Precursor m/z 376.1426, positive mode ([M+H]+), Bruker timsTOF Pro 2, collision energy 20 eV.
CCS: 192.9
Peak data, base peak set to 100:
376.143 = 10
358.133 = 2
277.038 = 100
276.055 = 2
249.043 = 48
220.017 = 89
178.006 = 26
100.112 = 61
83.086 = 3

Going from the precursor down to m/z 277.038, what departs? C6H13N
Which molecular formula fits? C19H22ClN3O3
Calculate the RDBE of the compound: 10
Predicted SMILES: Cc1onc(-c2ccccc2Cl)c1C(=O)NCC(=O)NC1CCCCC1
